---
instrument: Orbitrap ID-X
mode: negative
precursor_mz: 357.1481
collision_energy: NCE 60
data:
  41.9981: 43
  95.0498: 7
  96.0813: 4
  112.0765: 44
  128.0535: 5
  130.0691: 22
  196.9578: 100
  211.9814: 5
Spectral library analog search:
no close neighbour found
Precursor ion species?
[M-H]-
Molecular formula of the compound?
C16H26N2O5S
